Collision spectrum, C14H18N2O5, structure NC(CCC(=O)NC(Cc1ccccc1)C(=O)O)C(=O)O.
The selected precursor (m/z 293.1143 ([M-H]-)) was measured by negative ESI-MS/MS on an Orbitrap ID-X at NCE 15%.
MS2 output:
ms2 <- data.frame(x = c(127.051, 128.035, 164.071, 257.092, 275.102, 293.113),
  RelativeIntensity = c(6, 100, 28, 12, 41, 33))
